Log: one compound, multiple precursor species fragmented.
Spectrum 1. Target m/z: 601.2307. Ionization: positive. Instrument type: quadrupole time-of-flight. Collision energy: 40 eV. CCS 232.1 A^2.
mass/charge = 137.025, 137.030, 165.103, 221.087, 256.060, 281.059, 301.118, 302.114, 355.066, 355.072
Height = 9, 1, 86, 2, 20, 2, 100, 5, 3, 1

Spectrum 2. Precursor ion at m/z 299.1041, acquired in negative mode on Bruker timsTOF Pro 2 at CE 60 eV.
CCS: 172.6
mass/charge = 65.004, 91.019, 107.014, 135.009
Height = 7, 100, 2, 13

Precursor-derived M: 300.1117 from 601.2307 as [2M+H]+, 300.1114 from 299.1041 as [M-H]-.
Elemental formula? C16H16N2O4
Can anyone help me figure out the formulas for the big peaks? from the [M-H]- precursor, 135.009 C7H3O3-, 91.019 C6H3O-
Proposed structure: CCNC(=O)c1cccc(NC(=O)c2c(O)cccc2O)c1
